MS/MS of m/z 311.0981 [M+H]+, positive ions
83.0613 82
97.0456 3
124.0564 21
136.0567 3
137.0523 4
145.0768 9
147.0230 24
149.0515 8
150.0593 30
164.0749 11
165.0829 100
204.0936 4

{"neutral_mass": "310.0900", "formula": "C13H15FN4O2S", "rdbe": "8", "smiles": "CN1CCN(S(=O)(=O)c2cn(C)cn2)c2cc(F)ccc21", "name": "6-fluoro-1-methyl-4-[(1-methyl-1H-imidazol-4-yl)sulfonyl]-1,2,3,4-tetrahydroquinoxaline", "instrument": "Bruker timsTOF Pro 2", "collision_energy": "40 eV", "ccs": "165.2"}
